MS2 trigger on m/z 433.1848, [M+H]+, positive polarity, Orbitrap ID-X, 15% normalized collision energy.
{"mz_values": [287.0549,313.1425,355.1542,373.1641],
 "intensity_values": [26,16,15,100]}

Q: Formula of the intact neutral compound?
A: C23H28O8
Q: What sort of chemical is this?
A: Lipids and lipid-like molecules / Prenol lipids
Q: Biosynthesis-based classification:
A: Terpenoids / Diterpenoids / Spongiane diterpenoids
Q: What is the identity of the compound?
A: Salvinorin A
Q: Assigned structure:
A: CC12CC(c3ccoc3)OC(=O)C1CCC1(C)C(C(=O)OC)CC(OC(C)=O)C(=O)C12
Q: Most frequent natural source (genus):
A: Salvia
